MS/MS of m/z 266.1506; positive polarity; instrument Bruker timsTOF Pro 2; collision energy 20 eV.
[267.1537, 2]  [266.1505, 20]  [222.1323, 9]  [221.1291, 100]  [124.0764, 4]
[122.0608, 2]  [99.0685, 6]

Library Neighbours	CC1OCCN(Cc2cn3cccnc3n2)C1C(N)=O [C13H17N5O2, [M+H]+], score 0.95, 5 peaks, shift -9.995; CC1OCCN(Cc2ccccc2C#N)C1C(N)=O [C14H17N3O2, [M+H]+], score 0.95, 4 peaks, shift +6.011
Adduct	[M+H]+
Candidate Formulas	C13H19N3O3 (+2.6 ppm), C11H21F2N3S (+3.4 ppm), C8H20ClN7O (+5.8 ppm); 10 CHNOPSFCl formulas within 10 ppm
Formula	C13H19N3O3
Fragments	221.1291 C12H17N2O2+; 124.0764 C7H10NO+; 99.0685 C5H9NO+
Smiles	c1(CN2CCOC(C)C2C(N)=O)cccc(OC)n1
